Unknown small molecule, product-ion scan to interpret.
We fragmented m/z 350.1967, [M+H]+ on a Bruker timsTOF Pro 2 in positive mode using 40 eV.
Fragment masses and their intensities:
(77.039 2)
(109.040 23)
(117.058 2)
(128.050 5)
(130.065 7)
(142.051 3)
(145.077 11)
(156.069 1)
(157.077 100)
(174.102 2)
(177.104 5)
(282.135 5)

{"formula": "C20H23N5O", "smiles": "Cc1c(C(=O)NCc2cnn(-c3ccccc3)c2)cnn1C1CCCC1"}
